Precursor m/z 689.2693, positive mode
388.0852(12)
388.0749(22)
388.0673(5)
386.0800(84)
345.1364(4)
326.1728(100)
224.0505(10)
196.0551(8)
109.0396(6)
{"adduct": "[2M+H]+", "formula": "C17H20N4O2S", "fragments": "196.0551 C8H10N3OS+; 109.0396 C5H5N2O+", "rdbe": "10", "name": "N-(2,3-dimethylphenyl)-3-(3-methyl-1H-pyrazole-5-carbonyl)-1,3-thiazolidine-4-carboxamide", "smiles": "Cc1cc(C(=O)N2CSCC2C(=O)Nc2cccc(C)c2C)[nH]n1", "instrument": "Bruker timsTOF Pro 2", "collision_energy": "20/40/60 eV combined", "ccs": "248.5"}
